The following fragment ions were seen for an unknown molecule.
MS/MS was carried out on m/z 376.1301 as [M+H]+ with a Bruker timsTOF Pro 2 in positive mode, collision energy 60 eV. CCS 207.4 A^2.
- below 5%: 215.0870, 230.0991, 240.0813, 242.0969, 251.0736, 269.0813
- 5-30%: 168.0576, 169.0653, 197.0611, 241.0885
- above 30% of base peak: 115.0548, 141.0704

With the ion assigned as [M+H]+, the free molecule has mass 376.1301 - 1.0073 = 375.1228.
106 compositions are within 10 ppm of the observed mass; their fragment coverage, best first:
C14H17N9O2S +0.6 ppm, 100%
C21H17N3O4 +2.4 ppm, 100%
C11H15F2N9O4 +3.5 ppm, 100%
Tied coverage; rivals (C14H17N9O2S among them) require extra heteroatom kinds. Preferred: C21H17N3O4, +2.4 ppm, RDBE 15.
Interpretation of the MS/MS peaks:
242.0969 C18H12N+, loss of C3H6N2O4
240.0813 C18H10N+, loss of C3H8N2O4
197.0611 C13H9O2+, loss of C8H9N3O2
169.0653 C12H9O+, loss of C9H9N3O3
141.0704 C11H9+, loss of C10H9N3O4
Matched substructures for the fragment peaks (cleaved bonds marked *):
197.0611 *C(=O)c1cccc(Oc2ccccc2)c1
169.0653 *c1cccc(Oc2ccccc2)c1
With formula C21H17N3O4, the structure that explains the spectrum is c1(Oc2ccccc2)cccc(C(=O)Nc2cc(C(N)=O)cc(C(N)=O)c2)c1.
